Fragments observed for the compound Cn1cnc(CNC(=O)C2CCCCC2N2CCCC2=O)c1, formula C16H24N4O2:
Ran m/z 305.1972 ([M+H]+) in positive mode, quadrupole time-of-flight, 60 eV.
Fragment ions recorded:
strong (>30%): 79.054 81.070 109.065
medium (5-30%): 77.038 86.060 95.061
weak (<5%): 68.049
CCS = 170.0
